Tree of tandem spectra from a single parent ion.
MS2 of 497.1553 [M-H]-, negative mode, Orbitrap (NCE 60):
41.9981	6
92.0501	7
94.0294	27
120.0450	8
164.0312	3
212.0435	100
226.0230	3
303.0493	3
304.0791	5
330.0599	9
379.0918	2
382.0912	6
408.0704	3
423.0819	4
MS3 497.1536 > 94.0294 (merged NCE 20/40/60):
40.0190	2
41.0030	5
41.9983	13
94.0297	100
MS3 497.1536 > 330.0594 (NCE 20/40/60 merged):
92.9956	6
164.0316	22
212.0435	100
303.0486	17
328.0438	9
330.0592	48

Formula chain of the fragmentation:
C24H20F3N6O3- -(C19H16F3N5O2)-> C5H4NO-
1. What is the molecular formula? C24H21F3N6O3
2. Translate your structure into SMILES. CCOCCn1cc(C(=O)Nc2ccc(-n3nc(-c4cccnc4)cc3C(F)(F)F)cn2)ccc1=O
